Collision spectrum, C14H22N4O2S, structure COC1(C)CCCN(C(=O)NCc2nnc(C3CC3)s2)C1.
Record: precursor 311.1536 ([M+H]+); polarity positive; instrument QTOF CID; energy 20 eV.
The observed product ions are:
# Dominant (30-100%)
182.0387	130.1233	98.0975
# Intermediate (5-30%)
311.1547	279.1288	156.1025	139.0333
CCS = 173.6
